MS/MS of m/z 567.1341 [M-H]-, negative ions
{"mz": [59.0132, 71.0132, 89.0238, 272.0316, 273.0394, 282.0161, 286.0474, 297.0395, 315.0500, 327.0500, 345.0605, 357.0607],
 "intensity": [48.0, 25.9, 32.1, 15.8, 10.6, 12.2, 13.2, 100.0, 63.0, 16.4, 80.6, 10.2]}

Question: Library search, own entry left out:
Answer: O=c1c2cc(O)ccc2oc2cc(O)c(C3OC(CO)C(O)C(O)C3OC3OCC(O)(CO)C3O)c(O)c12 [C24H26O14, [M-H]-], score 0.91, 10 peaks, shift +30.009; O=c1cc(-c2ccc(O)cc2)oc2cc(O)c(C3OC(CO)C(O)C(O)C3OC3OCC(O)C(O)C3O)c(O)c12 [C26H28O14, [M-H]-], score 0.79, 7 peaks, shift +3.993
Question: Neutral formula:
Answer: C25H28O15
Question: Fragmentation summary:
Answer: 345.0605 C17H13O8-; 315.0500 C16H11O7-; 297.0395 C16H9O6-
Question: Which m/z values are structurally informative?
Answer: 59.0132 = acetate or sugar cross-ring ion
Question: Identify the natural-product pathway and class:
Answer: Shikimates and Phenylpropanoids > Xanthones
Question: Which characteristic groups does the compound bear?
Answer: phenol, alcohol, methoxy, benzene ring
Question: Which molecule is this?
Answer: Polygalaxanthone XI
Question: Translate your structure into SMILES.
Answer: O(C)c1cc2c(=O)c3c(O)c(C4OC(CO)C(O)C(O)C4OC4OCC(O)(CO)C4O)c(O)cc3oc2cc1O
Question: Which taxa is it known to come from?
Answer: Polygala tenuifolia
Question: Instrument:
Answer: Orbitrap ID-X
Question: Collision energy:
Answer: 45% (normalized)
